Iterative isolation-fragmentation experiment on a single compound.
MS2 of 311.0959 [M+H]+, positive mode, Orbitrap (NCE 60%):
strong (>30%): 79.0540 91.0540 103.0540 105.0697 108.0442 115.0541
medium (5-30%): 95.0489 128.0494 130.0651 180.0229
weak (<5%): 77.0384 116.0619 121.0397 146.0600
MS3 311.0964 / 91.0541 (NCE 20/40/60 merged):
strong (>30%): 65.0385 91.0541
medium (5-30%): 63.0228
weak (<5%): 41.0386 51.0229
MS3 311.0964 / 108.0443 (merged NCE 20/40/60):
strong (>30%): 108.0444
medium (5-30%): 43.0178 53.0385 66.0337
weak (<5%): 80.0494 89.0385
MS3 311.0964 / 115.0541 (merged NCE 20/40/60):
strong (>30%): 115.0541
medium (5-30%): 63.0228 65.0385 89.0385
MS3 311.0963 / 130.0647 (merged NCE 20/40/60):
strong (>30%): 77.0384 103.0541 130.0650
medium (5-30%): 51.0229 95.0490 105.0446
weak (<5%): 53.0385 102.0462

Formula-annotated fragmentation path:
C16H15N4OS+, minus C9H8N4OS gives C7H7+
Formula	C16H14N4OS
Smiles	Cc1occc1-c1nnc2sc(CCc3ccccc3)nn12
